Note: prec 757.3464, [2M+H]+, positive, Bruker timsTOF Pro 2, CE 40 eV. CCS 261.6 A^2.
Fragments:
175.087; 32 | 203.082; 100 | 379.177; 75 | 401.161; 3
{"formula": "C21H22N4O3", "name": "2-(3-ethyl-2-oxo-2,3-dihydro-1H-1,3-benzodiazol-1-yl)-N-[3-(5-oxopyrrolidin-2-yl)phenyl]acetamide", "smiles": "CCn1c(=O)n(CC(=O)Nc2cccc(C3CCC(=O)N3)c2)c2ccccc21"}
